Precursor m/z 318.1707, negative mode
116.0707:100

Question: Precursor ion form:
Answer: [M-H]-
Question: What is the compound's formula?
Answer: C18H25NO4
Question: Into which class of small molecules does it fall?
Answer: Organic acids and derivatives / Carboxylic acids and derivatives
Question: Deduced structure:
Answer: C(NC(=O)Cc1ccc2c(c1)CCC(C)(C)O2)(C(=O)O)C(C)C
Question: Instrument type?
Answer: Orbitrap ID-X
Question: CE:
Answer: NCE 60%
